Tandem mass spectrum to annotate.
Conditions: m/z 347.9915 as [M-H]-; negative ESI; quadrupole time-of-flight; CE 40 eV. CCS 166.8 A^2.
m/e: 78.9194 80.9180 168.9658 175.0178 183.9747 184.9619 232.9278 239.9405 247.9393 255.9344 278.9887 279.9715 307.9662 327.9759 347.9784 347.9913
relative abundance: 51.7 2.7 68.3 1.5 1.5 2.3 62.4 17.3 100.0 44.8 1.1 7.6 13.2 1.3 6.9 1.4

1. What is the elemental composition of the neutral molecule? C12H16BrNO4S
2. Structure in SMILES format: Cc1cc(Br)ccc1S(=O)(=O)NC(C(=O)O)C(C)C
